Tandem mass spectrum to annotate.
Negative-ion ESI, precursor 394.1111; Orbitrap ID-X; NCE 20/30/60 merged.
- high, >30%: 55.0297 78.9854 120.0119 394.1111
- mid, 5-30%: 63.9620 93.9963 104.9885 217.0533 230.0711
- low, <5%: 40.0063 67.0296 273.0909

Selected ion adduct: [M-H]-
Formula, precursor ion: C17H21ClN5O2S-
Identify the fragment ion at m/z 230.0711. C7H12N5O2S-
Going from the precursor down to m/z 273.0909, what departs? C3H7NO2S
What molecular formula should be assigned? C17H22ClN5O2S
Anyone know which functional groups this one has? sulfonamide, benzene ring, aryl chloride
SMILES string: n1nc(N2CC=C(c3cccc(Cl)c3)CC2)n(C)c1C(C)NS(C)(=O)=O
